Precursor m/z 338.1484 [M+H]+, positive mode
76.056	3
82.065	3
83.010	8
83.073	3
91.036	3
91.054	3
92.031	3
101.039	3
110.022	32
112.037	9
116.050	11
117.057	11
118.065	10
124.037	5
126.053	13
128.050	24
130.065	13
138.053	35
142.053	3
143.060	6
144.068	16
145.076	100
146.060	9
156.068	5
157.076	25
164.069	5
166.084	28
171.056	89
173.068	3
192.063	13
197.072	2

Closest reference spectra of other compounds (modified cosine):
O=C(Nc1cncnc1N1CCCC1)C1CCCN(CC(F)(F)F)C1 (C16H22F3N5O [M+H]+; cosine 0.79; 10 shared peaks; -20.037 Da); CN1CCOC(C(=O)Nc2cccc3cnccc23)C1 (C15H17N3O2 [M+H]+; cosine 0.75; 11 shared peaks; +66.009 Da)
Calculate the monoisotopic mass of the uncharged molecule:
337.1402
Possible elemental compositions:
C14H28ClN3S2 (-0.6 ppm), C17H18F3N3O (+2.7 ppm), C8H22ClF2N7O3 (-8.7 ppm); 50 CHNOPSFCl formulas within 10 ppm
What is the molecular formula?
C17H18F3N3O
Looking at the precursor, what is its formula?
C17H19F3N3O+
What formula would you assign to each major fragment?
171.056 C10H7N2O+; 166.084 C7H11F3N+; 145.076 C9H9N2+; 138.053 C5H7F3N+; 110.022 C3H3F3N+
Which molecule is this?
N-(quinolin-5-yl)-1-(2,2,2-trifluoroethyl)piperidine-3-carboxamide
Resolved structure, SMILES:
O=C(Nc1cccc2ncccc12)C1CCCN(CC(F)(F)F)C1
Which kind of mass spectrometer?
Bruker timsTOF Pro 2
CE:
60 eV
Collision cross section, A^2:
173.9
